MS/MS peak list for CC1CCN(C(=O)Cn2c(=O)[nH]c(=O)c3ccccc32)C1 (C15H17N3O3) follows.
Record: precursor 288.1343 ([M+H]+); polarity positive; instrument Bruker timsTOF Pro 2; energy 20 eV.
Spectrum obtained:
ProductMz	norm. int.	Annotation
86.098	58	C5H12N+
132.045	22
175.051	100	C9H7N2O2+
203.046	75	C10H7N2O3+
288.134	5	C15H18N3O3+
